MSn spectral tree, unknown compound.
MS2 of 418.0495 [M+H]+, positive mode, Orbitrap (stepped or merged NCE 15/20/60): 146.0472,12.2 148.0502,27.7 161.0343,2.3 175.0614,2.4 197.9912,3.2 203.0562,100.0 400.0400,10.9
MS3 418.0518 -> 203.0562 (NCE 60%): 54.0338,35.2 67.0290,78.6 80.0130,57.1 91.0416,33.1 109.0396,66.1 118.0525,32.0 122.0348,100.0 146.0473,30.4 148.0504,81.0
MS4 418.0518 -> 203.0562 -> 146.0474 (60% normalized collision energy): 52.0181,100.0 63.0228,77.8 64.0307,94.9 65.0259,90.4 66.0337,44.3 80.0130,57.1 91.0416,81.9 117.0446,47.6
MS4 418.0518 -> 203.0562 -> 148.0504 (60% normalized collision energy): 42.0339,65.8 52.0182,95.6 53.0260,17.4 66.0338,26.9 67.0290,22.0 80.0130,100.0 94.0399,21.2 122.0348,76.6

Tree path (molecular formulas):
C17H17BrN5O3+ -(C8H10BrNO)-> C9H7N4O2+ -(C2HNO)-> C7H6N3O+
{"formula": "C17H16BrN5O3", "smiles": "Cc1c(C(=O)NCC(O)c2cccc(Br)c2)cnn1-c1ccc(=O)[nH]n1"}
